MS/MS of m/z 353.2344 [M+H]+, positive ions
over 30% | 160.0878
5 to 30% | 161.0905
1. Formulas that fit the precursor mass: C13H30ClFN8 (+1.5 ppm), C21H28N4O (+2.3 ppm), C21H36S2 (+3.6 ppm), C20H32O5 (+6.1 ppm), C18H34F2O2S (+6.7 ppm); 26 CHNOPSFCl formulas within 10 ppm
2. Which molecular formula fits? C21H28N4O
3. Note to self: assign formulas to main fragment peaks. 160.0878 C9H10N3+
4. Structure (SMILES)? CCC(C)(O)CN(Cc1ccccc1)Cc1cnc2c(c1)c(C)nn2C
5. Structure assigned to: 1-[benzyl({1,3-dimethyl-1H-pyrazolo[3,4-b]pyridin-5-yl}methyl)amino]-2-methylbutan-2-ol
6. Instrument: Bruker timsTOF Pro 2
7. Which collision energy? 40 eV
8. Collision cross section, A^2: 187.8
